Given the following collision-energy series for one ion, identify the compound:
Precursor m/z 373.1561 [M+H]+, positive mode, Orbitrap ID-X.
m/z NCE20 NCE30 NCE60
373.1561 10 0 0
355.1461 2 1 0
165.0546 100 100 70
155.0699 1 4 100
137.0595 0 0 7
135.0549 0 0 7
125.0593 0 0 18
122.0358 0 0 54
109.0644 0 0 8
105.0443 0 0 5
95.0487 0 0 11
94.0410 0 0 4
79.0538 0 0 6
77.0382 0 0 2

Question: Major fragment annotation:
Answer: 165.0546 C9H9O3+, 125.0593 C7H9O2+, 122.0358 C7H6O2+, 95.0487 C6H7O+
Question: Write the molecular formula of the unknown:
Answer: C20H21FN2O4
Question: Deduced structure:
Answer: COc1cc(OC)cc(C(=O)NCC2CC(=O)N(c3ccc(F)cc3)C2)c1
